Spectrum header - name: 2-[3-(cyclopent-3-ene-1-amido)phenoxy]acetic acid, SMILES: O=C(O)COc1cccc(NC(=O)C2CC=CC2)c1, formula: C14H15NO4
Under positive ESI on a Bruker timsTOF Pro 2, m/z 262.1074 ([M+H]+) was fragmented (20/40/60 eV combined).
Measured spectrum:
tall (above 30% of base peak): m/z 122.0610 [C7H8NO+] 148.0406 [C8H6NO2+] 216.1032 [C13H14NO2+] 262.1080 [C14H16NO4+]
medium (5-30%): m/z 92.0502 [C6H6N+] 94.0661 [C6H8N+] 168.0673 [C8H10NO3+] 194.0457 [C9H8NO4+]
Ion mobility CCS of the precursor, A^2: 158.8
